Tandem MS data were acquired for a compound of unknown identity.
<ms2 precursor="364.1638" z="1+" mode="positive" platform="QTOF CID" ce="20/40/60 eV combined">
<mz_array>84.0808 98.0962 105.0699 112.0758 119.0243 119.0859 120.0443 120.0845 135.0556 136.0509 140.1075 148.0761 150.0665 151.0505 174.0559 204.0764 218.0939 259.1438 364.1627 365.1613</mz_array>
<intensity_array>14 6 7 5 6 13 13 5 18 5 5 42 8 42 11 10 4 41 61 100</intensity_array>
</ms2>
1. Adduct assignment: [M+Na]+
2. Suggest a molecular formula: C19H23N3O3
3. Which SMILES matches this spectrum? Cc1cc(CN2CC(C(=O)N3CCCCC3)Oc3ccccc32)no1
